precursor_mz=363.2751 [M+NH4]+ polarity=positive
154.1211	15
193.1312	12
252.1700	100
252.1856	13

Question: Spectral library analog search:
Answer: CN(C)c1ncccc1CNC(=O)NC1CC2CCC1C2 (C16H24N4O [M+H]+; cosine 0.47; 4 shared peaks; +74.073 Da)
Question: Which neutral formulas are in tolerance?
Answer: C20H31N3O2 (-1.0 ppm), C15H32ClN7 (+1.5 ppm), C18H36NO3P (-5.8 ppm), C18H30F3N3 (+6.1 ppm); 11 CHNOPSFCl formulas within 10 ppm
Question: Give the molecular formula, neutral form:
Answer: C20H31N3O2
Question: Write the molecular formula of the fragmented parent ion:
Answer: C20H35N4O2+
Question: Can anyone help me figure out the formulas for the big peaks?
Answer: 252.1700 C13H22N3O2+; 154.1211 C9H16NO+
Question: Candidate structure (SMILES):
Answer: CN1CCN(C(=O)C2(C)CC=CC2)CC1CNC(=O)C1(C)CC=CC1
Question: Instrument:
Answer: Bruker timsTOF Pro 2
Question: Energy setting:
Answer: 20 eV
Question: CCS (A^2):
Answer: 187.7
